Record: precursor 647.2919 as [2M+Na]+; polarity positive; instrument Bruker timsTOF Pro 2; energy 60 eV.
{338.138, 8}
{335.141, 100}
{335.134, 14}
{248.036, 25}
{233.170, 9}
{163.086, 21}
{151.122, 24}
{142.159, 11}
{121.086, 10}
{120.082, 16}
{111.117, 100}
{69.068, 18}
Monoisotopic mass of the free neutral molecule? 312.1508. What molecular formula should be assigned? C15H24N2O3S. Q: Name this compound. 1-(2-methanesulfonyl-1-phenylethyl)-3-(2-methylbutan-2-yl)urea. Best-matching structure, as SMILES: CCC(C)(C)NC(=O)NC(CS(C)(=O)=O)c1ccccc1.
